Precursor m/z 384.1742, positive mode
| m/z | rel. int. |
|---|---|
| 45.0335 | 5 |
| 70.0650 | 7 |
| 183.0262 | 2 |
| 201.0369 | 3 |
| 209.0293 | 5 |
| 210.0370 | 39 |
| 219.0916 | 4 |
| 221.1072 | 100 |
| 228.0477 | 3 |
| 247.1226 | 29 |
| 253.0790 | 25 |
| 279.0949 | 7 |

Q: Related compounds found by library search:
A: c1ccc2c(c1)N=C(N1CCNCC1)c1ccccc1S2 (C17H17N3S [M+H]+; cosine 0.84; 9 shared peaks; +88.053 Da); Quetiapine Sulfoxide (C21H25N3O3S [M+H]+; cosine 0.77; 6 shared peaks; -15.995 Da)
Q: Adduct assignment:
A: [M+H]+
Q: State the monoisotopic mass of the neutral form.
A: 383.1667
Q: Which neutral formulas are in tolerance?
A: C21H25N3O2S (+0.5 ppm), C12H25F4N3O6 (-2.7 ppm), C18H23F6NO (-3.8 ppm); 42 CHNOPSFCl formulas within 5 ppm
Q: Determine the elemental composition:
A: C21H25N3O2S
Q: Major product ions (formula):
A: 279.0949 C17H15N2S+; 253.0790 C15H13N2S+; 247.1226 C17H15N2+; 221.1072 C15H13N2+; 210.0370 C13H8NS+; 209.0293 C13H7NS+; 70.0650 C4H8N+; 45.0335 C2H5O+
Q: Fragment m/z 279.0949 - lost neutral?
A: C4H11NO2
Q: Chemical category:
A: Organoheterocyclic compounds > Benzothiazepines > Dibenzothiazepines
Q: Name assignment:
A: quetiapine
Q: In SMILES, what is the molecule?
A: OCCOCCN1CCN(C2=Nc3ccccc3Sc3ccccc32)CC1
Q: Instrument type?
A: Orbitrap ID-X
Q: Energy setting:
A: NCE 60
